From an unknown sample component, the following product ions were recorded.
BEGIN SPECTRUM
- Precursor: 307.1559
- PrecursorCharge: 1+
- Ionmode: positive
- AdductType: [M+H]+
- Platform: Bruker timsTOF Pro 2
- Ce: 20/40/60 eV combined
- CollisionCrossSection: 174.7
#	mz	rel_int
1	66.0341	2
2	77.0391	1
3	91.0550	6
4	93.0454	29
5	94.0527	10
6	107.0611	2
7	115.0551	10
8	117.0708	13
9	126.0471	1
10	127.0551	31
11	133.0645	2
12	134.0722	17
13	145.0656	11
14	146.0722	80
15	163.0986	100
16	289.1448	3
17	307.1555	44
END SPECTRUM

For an [M+H]+ ion, the uncharged species has mass 307.1559 - 1.0073 = 306.1486 Da.
Mass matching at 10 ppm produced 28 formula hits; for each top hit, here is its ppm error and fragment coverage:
C18H18N4O +1.8 ppm, 96%
C15H19FN4O2 -1.9 ppm, 96%
C11H15FN10 +6.9 ppm, 96%
No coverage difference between C18H18N4O and C11H15FN10 was observed; formula = C18H18N4O (+1.8 ppm, RDBE 12).
Working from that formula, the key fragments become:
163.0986 C8H11N4+, loss of C10H8O
146.0722 C8H8N3+, loss of C10H11NO
134.0722 C7H8N3+, loss of C11H11NO
127.0551 C10H7+, loss of C8H12N4O
117.0708 C9H9+, loss of C9H10N4O
Substructure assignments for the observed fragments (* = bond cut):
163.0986 *NCCc1nnc2ccccn12
146.0722 *CCc1nnc2ccccn12
134.0722 *Cc1nnc2ccccn12
117.0708 *C1CC1c1ccccc1
The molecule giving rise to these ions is c1cccc2nnc(CCNC(=O)C3CC3c3ccccc3)n12 (C18H18N4O).
